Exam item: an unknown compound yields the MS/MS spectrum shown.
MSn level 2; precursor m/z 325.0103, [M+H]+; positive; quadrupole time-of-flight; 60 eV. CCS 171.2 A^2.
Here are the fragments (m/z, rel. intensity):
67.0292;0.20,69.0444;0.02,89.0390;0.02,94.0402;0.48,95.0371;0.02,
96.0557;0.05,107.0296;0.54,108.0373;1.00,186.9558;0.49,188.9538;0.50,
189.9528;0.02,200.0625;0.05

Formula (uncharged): C12H10BrFN4O
Translate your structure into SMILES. Nc1nccnc1C(=O)NCc1cc(Br)ccc1F
